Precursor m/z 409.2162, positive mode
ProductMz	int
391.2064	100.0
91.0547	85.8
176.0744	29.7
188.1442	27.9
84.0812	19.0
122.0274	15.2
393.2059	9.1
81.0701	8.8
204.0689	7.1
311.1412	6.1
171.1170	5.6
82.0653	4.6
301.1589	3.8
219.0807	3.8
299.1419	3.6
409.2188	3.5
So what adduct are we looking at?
[M+H]+
Neutral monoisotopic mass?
408.2083
Possible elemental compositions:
C21H32N2O4S (+1.6 ppm), C14H27ClF2N10 (+3.1 ppm), C22H25FN6O (+3.8 ppm), C13H28F4N6O4 (-4.6 ppm), C18H34ClFN4OS (-9.0 ppm); 89 CHNOPSFCl formulas within 10 ppm
What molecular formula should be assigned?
C21H32N2O4S
Note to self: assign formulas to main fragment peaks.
391.2064 C21H31N2O3S+, 176.0744 C7H14NO2S+, 91.0547 C7H7+
What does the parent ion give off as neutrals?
H2O (water) to 391.2064
Top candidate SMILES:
CCS(=O)(=O)N1CCC(C(=O)N(Cc2ccccc2)CC2(O)CCCC2)CC1
What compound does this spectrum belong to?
N-benzyl-1-(ethanesulfonyl)-N-[(1-hydroxycyclopentyl)methyl]piperidine-4-carboxamide
Which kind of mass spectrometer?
Bruker timsTOF Pro 2
Which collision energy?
20/40/60 eV combined
CCS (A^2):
197.5
